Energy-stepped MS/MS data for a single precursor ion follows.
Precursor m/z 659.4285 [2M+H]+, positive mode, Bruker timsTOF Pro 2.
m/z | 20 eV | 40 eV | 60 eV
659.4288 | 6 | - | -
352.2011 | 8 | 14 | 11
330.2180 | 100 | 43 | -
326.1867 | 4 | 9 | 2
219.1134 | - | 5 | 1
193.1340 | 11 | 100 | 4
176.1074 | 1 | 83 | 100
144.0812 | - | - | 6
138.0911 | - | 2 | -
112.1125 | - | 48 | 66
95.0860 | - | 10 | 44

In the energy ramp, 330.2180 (C19H28N3O2+) starts as the base peak and 176.1074 (C11H14NO+) ends as it.
Identify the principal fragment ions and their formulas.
330.2180 C19H28N3O2+; 193.1340 C11H17N2O+; 176.1074 C11H14NO+; 112.1125 C7H14N+; 95.0860 C7H11+
Formula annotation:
C19H27N3O2
Candidate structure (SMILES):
CC(C)C(=O)Nc1cccc(CNC(=O)NCC2CC=CCC2)c1
State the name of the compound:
N-{3-[({[(cyclohex-3-en-1-yl)methyl]carbamoyl}amino)methyl]phenyl}-2-methylpropanamide
